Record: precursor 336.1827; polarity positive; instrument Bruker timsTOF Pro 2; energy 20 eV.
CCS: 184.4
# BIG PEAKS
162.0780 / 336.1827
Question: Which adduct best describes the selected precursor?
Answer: [M+H]+
Question: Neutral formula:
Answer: C19H21N5O
Question: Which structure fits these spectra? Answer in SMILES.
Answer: CCOc1ccccc1C1=CCN(c2ncnc3c2cnn3C)CC1
